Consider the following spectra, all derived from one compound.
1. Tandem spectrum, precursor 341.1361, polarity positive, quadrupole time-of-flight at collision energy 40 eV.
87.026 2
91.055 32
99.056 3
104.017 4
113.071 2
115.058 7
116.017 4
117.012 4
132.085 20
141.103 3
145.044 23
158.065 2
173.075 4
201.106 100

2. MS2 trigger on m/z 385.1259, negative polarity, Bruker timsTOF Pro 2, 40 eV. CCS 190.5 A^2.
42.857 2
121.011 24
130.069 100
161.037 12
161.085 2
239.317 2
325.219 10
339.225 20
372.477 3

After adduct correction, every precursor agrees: 340.1288 from 341.1361 as [M+H]+; 340.1277 from 385.1259 as [M+HCOO]-.
{"formula": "C16H24N2O2S2", "fragments": "from the [M+HCOO]- precursor, 130.069 C6H12NS-, 121.011 C7H5S-", "smiles": "CCC1CN(C(=O)NCCS(=O)Cc2ccccc2)CCS1"}
